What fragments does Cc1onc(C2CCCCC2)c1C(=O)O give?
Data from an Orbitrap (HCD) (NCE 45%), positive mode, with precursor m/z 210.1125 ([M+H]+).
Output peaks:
strong (>30%): 55.0542 [C4H7+] 150.0914 [C9H12NO+]
medium (5-30%): 43.0178 83.0854 [C6H11+] 94.0650 [C6H8N+] 109.0284 122.0963 [C8H12N+] 210.1127 [C11H16NO3+]
